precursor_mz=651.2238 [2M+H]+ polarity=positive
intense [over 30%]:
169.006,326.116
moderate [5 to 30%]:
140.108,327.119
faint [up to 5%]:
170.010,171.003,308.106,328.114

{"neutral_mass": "325.1081", "formula": "C16H20ClNO4", "smiles": "C1CCN(C(=O)c2ccc(Cl)c(OC)c2)C(CCC(=O)O)C1", "instrument": "Bruker timsTOF Pro 2", "collision_energy": "20/40/60 eV combined", "ccs": "238.8"}
